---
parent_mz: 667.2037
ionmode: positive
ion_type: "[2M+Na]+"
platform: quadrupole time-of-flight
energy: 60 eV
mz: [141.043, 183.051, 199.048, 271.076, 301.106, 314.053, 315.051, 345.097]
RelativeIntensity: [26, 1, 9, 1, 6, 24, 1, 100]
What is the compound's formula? C17H14N4O3. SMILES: CNC(=O)c1ccccc1NC(=O)c1cnc2ccccn2c1=O.
